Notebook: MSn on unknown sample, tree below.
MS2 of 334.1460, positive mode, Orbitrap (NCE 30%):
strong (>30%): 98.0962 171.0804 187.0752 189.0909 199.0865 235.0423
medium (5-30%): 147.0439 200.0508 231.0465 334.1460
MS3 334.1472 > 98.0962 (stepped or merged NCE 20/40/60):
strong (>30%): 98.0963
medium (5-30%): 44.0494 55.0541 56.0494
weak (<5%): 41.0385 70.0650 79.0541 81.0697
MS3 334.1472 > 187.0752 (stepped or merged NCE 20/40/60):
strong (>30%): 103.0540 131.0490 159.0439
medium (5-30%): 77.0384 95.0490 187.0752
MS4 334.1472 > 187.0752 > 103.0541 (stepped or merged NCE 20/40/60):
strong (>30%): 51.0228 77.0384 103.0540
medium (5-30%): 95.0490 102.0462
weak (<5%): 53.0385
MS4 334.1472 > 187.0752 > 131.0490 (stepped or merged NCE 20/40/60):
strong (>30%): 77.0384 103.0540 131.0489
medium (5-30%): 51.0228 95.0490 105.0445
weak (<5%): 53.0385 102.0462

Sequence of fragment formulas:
C18H24NO3S+ -(C12H12O3S)-> C6H12N+
Ion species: [M+H]+. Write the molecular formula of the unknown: C18H23NO3S. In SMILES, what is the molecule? CCOc1ccc2cc(S(=O)(=O)N3CCCCCC3)ccc2c1.
